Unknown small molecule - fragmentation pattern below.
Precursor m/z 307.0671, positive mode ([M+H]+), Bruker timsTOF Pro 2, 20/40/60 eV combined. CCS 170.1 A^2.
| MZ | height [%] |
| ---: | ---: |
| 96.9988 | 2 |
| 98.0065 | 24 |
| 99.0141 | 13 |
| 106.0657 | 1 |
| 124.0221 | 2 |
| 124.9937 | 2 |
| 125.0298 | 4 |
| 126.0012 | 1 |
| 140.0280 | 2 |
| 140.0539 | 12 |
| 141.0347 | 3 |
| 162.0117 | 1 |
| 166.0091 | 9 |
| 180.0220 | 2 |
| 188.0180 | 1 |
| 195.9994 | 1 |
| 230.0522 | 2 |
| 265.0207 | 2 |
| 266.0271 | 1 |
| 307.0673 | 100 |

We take [M+H]+, so the intact neutral weighs 307.0671 - 1.0073 = 306.0598 Da.
Mass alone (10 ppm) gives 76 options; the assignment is C15H15ClN2OS, error +1.5 ppm, RDBE 9.
My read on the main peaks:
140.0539 C7H10NS+, loss of C8H6ClNO
125.0298 C6H7NS+, loss of C9H9ClNO
99.0141 C4H5NS+, loss of C11H11ClNO
98.0065 C4H4NS+, loss of C11H12ClNO
Product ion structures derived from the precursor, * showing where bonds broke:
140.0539 *c1cnc(CC2CC2)s1
99.0141 *Cc1ncc(*)s1
98.0065 *Cc1ncc(*)s1
Annotated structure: N-(2-chloro-6-methylphenyl)-2-(cyclopropylmethyl)-1,3-thiazole-5-carboxamide (C15H15ClN2OS), C1CC1Cc1ncc(C(=O)Nc2c(C)cccc2Cl)s1
